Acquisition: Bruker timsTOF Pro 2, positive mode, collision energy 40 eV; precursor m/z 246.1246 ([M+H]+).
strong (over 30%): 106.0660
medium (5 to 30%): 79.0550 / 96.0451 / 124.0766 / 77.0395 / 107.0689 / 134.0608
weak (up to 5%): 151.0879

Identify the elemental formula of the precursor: C13H16N3O2+
Q: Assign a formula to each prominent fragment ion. 134.0608 C8H8NO+, 106.0660 C7H8N+, 96.0451 C5H6NO+, 77.0395 C6H5+
What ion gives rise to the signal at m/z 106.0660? C7H8N+
Composition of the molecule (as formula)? C13H15N3O2
Which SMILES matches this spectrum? CCc1ccnc(C(=O)NCc2cnoc2C)c1
Identify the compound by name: 4-ethyl-N-[(5-methyl-1,2-oxazol-4-yl)methyl]pyridine-2-carboxamide
